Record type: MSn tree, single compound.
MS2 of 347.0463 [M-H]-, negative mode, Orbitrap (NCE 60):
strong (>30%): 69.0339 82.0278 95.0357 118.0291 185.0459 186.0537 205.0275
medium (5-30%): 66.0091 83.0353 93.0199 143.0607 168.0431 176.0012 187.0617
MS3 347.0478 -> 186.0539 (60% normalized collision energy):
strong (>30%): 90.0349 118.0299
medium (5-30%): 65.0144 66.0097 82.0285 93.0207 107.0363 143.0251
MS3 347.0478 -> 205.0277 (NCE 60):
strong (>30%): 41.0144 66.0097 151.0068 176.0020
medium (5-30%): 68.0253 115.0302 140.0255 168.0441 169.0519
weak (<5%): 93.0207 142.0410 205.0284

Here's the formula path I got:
C16H13Cl2N4O- -(C7H7Cl2)-> C9H6N4O-
C16H13Cl2N4O- -(C7H7ClO)-> C9H6ClN4-
Formula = C16H14Cl2N4O
Smiles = Clc1ccc(OCc2ccccc2Cl)c(CNc2ncn[nH]2)c1
Name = N-{5-chloro-2-[(2-chlorobenzyl)oxy]benzyl}-1H-1,2,4-triazol-3-amine
